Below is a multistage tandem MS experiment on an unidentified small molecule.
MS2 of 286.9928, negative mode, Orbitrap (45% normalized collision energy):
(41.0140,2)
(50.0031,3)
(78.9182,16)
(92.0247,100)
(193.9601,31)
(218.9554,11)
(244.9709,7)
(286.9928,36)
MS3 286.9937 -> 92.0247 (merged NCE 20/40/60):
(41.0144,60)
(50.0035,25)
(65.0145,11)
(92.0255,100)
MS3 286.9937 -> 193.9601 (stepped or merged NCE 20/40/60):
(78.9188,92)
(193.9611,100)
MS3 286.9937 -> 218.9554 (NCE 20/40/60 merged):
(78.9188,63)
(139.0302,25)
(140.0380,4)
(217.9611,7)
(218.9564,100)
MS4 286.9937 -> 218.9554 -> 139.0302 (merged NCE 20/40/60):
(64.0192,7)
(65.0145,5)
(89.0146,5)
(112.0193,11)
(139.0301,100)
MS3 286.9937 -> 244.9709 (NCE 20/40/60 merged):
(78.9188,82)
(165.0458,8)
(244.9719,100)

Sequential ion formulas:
C12H8BrN4- -(C8H6BrN)-> C4H2N3-
C12H8BrN4- -(C4H3N3)-> C8H5BrN-
C12H8BrN4- -(CH2N2)-> C11H6BrN2-
Adduct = [M-H]-
Formula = C12H9BrN4
Class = Indoles and derivatives
Smiles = n1ccc(-c2c[nH]c3ccc(Br)cc23)nc1N
Name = 4-(5-bromo-1H-indol-3-yl)pyrimidin-2-amine
Reported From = Aplidium meridianum
